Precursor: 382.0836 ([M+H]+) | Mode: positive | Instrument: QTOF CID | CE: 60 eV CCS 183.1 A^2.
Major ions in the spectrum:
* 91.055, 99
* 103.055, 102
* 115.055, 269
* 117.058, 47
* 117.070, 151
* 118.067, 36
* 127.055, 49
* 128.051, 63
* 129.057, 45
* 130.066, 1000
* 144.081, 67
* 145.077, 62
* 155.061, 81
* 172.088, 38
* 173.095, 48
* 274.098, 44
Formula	C17H14F3N3O2S
Smiles	Cc1ccccc1-c1cc(NS(=O)(=O)c2ccccc2C(F)(F)F)[nH]n1
